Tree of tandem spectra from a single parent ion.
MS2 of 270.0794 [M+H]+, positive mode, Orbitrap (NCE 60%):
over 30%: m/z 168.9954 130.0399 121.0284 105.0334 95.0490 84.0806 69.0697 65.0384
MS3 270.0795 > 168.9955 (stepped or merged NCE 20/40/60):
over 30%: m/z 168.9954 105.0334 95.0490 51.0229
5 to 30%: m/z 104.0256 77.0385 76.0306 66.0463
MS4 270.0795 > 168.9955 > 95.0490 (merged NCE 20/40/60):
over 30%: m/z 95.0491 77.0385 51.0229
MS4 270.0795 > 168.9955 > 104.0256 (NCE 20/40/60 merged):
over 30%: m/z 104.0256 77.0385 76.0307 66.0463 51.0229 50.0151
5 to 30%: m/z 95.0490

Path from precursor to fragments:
C12H16NO4S+ -(C5H11NO)-> C7H5O3S+ -(HO2S)-> C7H4O+
formula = C12H15NO4S
name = 2-(piperidin-1-ylsulfonyl)benzoic acid
smiles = O=C(O)c1ccccc1S(=O)(=O)N1CCCCC1
